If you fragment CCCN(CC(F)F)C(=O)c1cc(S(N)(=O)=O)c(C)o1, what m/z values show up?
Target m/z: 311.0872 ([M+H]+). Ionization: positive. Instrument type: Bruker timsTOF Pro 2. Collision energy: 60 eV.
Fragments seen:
188.0021 : 30% "C6H6NO4S+" | 170.9747 : 49% "C6H3O4S+" | 144.9968 : 5% | 134.0421 : 9% "C5H6F2NO+" | 128.9640 : 12% "C4HO3S+" | 123.0081 : 100% | 114.0335 : 3% | 109.0287 : 12% "C6H5O2+" | 108.0255 : 3% "C3H4F2NO+" | 108.0224 : 2% | 107.0130 : 5% "C6H3O2+" | 106.0464 : 4% "C4H6F2N+" | 97.0290 : 14% | 95.0120 : 3% | 88.0200 : 31% "C3H3FNO+" | 79.0182 : 34% "C5H3O+" | 68.9973 : 18% | 68.0497 : 4% "C4H6N+" | 67.0180 : 7% "C4H3O+" | 65.0203 : 3% "C2H3F2+"
CCS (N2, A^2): 167.9
